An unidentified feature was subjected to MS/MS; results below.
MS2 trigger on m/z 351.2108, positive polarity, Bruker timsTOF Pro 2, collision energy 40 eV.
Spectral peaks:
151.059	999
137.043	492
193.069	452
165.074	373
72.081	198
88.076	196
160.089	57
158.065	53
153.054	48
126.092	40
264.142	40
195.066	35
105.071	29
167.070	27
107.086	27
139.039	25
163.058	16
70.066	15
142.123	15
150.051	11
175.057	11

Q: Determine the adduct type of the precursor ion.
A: [M+H]+
Q: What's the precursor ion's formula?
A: C19H31N2O2S+
Q: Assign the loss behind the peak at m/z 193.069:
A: C8H18N2O
Q: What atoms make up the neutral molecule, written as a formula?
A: C19H30N2O2S
Q: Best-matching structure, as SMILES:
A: Cc1ccc(SCCC(=O)NCC(C)(C)N2CCOCC2)cc1C
